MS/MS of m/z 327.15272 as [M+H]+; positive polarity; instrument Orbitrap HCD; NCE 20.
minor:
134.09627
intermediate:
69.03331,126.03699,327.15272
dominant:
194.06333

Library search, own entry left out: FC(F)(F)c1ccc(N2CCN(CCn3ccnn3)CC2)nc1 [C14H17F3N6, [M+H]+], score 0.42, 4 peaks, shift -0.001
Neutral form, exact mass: 326.1453
Formulas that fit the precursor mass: C19H22N2OS (+0.5 ppm), C9H20F2N8OS (+1.7 ppm), C13H25Cl2FN4 (+4.3 ppm), C10H23ClN6O4 (-4.6 ppm), C17H27O2PS (-4.6 ppm); 19 CHNOPSFCl formulas within 5 ppm
Molecular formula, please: C19H22N2OS
Identify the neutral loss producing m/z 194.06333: C9H11N
Unsaturation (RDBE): 10
Give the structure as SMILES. O=C(NCC(c1ccsc1)N1CCc2ccccc2C1)C1CC1
